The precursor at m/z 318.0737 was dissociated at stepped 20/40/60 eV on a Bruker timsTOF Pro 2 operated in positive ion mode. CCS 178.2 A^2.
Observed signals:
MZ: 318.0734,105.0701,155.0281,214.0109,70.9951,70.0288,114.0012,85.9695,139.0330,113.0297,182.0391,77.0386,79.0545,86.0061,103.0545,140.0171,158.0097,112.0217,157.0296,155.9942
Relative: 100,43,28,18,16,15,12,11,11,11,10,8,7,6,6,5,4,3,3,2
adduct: [M+H]+
formula: C15H15N3OS2
smiles: Cc1nc(C)c(-c2nnc(SCCc3ccccc3)o2)s1
name: 2-(2,4-dimethyl-1,3-thiazol-5-yl)-5-[(2-phenylethyl)sulfanyl]-1,3,4-oxadiazole
